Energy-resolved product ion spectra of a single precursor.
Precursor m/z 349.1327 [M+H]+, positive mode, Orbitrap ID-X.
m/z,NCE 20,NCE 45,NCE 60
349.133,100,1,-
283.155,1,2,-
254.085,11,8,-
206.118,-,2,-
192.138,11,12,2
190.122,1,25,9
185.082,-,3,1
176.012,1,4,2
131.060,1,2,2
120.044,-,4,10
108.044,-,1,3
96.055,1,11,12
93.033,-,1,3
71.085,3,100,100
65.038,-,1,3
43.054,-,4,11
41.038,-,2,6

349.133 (C16H21N4O3S+) rules the low-energy spectrum, and 71.085 (C5H11+) rules the high-energy one.
Fragment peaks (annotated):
254.085 C12H16NO3S+; 192.138 C12H18NO+; 190.122 C12H16NO+; 96.055 C4H6N3+; 71.085 C5H11+; 43.054 C3H7+
Which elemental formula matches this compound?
C16H20N4O3S
Suggested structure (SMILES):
S(=O)(=O)(Nc1ncccn1)c1ccc(NC(=O)C(C)(C)CC)cc1
